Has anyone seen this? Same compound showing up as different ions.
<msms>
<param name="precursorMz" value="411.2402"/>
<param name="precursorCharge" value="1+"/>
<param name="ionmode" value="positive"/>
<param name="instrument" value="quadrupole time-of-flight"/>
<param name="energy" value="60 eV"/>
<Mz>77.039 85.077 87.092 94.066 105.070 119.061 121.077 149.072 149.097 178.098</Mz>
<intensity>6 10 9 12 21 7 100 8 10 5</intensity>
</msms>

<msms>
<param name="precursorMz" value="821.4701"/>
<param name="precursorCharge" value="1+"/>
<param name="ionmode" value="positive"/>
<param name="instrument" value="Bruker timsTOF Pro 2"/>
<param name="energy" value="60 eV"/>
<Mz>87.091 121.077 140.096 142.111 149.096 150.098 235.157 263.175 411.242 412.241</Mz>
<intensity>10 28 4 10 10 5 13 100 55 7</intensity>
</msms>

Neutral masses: 410.2329 from 411.2402 as [M+H]+, 410.2314 from 821.4701 as [2M+H]+.
Formula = C23H30N4O3
Fragments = from the [2M+H]+ precursor, 263.175 C15H23N2O2+, 235.157 C12H19N4O+, 149.096 C10H13O+, 121.077 C7H9N2+, 87.091 C4H11N2+
Smiles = Cc1ccc(OC(C)C(=O)N2CCN(C(=O)C3CCc4[nH]ncc4C3)CC2)c(C)c1
